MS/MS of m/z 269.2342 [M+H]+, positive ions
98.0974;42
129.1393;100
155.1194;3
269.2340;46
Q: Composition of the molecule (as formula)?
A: C14H28N4O
Q: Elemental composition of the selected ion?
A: C14H29N4O+
Q: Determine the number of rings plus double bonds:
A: 3
Q: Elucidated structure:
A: CN(CC1CCCN1C)C(=O)NC1CCC(CN)C1
Q: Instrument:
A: Bruker timsTOF Pro 2
Q: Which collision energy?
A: 20 eV
Q: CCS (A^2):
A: 169.6
